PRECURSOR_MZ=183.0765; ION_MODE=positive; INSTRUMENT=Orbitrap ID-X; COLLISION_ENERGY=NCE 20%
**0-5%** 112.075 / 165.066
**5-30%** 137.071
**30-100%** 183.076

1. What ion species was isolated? [M+H]+
2. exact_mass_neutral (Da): 182.0691
3. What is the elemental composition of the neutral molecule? C8H10N2O3
4. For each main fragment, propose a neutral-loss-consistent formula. 137.071 C7H9N2O+
5. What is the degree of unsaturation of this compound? 5
6. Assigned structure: Cc1nc(=O)[nH]c(C)c1CC(=O)O
